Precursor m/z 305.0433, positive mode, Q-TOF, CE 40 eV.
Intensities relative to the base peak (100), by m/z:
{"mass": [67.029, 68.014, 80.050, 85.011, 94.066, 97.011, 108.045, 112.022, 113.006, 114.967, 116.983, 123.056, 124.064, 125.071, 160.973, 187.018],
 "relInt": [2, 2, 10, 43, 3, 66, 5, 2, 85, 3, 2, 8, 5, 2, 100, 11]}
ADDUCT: [M+H]+
FORMULA: C11H13FN2O3S2
SMILES: Cc1ccsc1S(=O)(=O)Nc1cc(C(C)(C)F)on1
